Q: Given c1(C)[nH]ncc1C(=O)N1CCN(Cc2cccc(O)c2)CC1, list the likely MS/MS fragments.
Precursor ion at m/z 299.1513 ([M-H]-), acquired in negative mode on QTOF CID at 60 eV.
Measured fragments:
80.039,37% C4H4N2-;
81.046,22% C4H5N2-;
106.042,100% C5H4N3-;
108.033,39% C5H4N2O-;
136.051,25% C6H6N3O-;
150.066,21% C7H8N3O-;
164.083,24% C8H10N3O-;
193.109,25% C9H13N4O-
